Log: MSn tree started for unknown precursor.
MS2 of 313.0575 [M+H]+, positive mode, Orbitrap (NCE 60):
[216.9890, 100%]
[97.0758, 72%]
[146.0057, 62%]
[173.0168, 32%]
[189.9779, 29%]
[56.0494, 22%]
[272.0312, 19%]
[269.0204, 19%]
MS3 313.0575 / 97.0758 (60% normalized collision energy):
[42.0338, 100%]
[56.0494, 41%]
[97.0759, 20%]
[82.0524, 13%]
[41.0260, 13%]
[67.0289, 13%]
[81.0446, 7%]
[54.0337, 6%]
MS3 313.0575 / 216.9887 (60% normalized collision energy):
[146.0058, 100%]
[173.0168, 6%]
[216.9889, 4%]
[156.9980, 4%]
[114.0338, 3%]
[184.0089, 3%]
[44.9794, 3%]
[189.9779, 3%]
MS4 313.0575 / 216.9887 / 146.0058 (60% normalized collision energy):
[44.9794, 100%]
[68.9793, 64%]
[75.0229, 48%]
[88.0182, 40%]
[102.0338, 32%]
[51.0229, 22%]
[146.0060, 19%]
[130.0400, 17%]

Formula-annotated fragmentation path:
C15H13N4S2+, minus C10H4N2S2 gives C5H9N2+
C15H13N4S2+, minus C5H8N2 gives C10H5N2S2+
FORMULA: C15H12N4S2
SMILES: Cc1cc(C)n(-c2ncnc3scc(-c4cccs4)c23)n1
